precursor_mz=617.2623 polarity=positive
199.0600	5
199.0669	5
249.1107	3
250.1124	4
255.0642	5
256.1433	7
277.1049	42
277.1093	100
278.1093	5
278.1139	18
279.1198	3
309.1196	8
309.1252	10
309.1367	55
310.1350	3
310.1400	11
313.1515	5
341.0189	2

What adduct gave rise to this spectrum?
[2M+H]+
Give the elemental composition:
C17H16N4O2
Structure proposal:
COC(C(=O)Nc1cccc(-c2nnc[nH]2)c1)c1ccccc1
Substance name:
2-methoxy-2-phenyl-N-[3-(4H-1,2,4-triazol-3-yl)phenyl]acetamide
Which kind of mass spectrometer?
Bruker timsTOF Pro 2
Collision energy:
40 eV
Collision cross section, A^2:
240.0
